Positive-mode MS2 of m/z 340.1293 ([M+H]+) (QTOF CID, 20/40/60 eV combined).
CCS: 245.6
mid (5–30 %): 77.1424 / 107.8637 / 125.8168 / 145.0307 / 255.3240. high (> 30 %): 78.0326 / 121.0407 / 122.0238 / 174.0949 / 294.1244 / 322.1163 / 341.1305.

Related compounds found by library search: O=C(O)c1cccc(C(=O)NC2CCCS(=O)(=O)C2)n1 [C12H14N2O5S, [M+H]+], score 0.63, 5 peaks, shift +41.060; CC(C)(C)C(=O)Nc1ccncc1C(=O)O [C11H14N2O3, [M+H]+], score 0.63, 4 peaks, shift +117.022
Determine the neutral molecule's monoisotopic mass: 339.1219
Formula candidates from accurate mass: C18H17N3O4 (+0.3 ppm), C13H26ClN3OS2 (+4.3 ppm), C15H24ClF2NOS (-4.4 ppm), C12H26N3O2PS2 (+4.8 ppm); 64 CHNOPSFCl formulas within 10 ppm
Neutral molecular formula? C18H17N3O4
Q: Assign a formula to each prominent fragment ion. 294.1244 C17H16N3O2+; 122.0238 C6H4NO2+; 121.0407 C6H5N2O+; 78.0326 C5H4N+
What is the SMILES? CC(NC(=O)c1ccc(C(=O)O)nc1)c1ccc2c(c1)CCC(=O)N2
What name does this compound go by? 5-{[1-(2-oxo-1,2,3,4-tetrahydroquinolin-6-yl)ethyl]carbamoyl}pyridine-2-carboxylic acid
